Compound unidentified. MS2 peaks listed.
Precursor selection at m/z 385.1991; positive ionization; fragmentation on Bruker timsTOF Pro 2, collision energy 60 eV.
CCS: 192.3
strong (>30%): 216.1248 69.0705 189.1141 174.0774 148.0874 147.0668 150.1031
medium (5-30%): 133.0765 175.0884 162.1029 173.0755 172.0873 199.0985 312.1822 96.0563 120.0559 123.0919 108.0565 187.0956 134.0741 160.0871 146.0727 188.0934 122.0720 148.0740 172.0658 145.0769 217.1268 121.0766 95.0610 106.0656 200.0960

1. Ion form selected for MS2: [M+H]+
2. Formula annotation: C19H24N6O3
3. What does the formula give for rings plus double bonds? 11
4. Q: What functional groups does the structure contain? carboxylic acid, amide, aniline nitrogen, piperidine, pyrazole
5. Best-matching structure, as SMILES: O=C(O)c1cnc(N2CCCC(c3n[nH]cc3NC(=O)C3CCCC3)C2)cn1
